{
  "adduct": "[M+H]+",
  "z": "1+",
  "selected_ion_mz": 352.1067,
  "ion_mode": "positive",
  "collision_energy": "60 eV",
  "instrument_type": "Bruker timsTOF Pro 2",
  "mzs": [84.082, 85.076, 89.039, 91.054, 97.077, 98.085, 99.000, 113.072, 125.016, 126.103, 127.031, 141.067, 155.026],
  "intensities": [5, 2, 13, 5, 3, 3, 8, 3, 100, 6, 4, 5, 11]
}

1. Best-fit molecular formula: C16H18ClN3O4
2. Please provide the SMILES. c1(C2CCCN(C(=O)Cc3cc(Cl)ccc3OC)C2)n[nH]c(=O)o1
